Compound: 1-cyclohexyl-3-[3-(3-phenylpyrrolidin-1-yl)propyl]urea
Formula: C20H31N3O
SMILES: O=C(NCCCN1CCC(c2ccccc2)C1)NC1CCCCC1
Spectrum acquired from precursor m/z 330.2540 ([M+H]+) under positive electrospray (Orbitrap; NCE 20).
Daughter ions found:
183.1491 93 C10H19N2O+
205.1698 63 C13H21N2+
231.1492 999 C14H19N2O+
330.2538 808 C20H32N3O+
